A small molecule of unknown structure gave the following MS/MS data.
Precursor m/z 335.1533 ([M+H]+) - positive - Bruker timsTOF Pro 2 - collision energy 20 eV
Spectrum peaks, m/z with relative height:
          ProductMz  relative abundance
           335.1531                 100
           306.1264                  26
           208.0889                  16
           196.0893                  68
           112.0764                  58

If [M+H]+ is correct, the neutral compound is 335.1533 - 1.0073 = 334.1460 Da.
My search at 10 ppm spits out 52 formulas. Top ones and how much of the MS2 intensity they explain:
C11H23ClN8S +1.6 ppm, 100%
C14H16F2N8 -1.7 ppm, 100%
C18H23ClN2O2 +3.6 ppm, 100%
C12H18N10S +7.1 ppm, 100%
No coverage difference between C18H23ClN2O2 and C14H16F2N8 was observed; formula = C18H23ClN2O2 (+3.6 ppm, RDBE 8).
Main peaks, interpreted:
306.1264 C17H21ClNO2+, loss of CH3N
208.0889 C12H15ClN+, loss of C6H9NO2
196.0893 C11H15ClN+, loss of C7H9NO2
112.0764 C6H10NO+, loss of C12H14ClNO
Record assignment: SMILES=CC1(C(=O)N2CCC(c3cccc(Cl)c3)CC2)CCC(=O)NC1; formula=C18H23ClN2O2
